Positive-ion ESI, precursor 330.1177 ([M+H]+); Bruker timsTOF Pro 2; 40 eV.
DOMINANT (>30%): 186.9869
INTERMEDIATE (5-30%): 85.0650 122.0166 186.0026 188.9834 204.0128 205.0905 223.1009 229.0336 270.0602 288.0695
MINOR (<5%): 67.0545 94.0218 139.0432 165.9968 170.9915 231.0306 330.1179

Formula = C15H20FNO4S
Smiles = CC(C)S(=O)(=O)c1ccc(F)c(C(=O)NC2CCCOC2)c1
